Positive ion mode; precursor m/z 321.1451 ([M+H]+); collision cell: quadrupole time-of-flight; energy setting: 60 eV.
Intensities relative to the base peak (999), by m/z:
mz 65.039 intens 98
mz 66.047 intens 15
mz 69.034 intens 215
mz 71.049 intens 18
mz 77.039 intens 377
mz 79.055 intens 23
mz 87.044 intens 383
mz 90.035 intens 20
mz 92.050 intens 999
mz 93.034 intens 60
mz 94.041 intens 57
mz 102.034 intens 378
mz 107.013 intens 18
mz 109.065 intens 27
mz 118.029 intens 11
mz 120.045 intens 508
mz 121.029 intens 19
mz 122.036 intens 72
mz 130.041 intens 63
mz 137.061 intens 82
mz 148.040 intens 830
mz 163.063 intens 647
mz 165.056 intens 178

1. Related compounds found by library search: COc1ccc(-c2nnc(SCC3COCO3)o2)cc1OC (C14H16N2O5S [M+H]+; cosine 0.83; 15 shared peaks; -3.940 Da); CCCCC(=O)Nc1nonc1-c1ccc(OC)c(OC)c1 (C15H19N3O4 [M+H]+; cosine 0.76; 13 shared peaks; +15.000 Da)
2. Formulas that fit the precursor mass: C16H20N2O5 (+1.9 ppm), C13H24ClF3O3 (+3.8 ppm), C9H20F4N6S (-8.8 ppm), C20H20N2S (+9.7 ppm); 44 CHNOPSFCl formulas within 10 ppm
3. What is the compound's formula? C16H20N2O5
4. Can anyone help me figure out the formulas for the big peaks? 148.040 C8H6NO2+; 87.044 C4H7O2+; 77.039 C6H5+; 69.034 C4H5O+; 65.039 C5H5+
5. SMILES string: CCOC1(c2nnc(-c3ccc(OC)c(OC)c3)o2)CCOC1
